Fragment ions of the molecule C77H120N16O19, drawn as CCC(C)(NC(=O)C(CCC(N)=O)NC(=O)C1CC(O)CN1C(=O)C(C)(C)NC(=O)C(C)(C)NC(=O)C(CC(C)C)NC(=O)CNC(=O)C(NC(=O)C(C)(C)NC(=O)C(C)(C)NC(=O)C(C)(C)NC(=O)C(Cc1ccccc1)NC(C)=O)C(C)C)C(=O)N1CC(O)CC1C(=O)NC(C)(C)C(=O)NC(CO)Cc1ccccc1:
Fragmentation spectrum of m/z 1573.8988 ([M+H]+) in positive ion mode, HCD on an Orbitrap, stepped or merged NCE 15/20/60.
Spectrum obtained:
(58.0650 100) (120.0809 44) (275.1383 51) (884.5247 60)
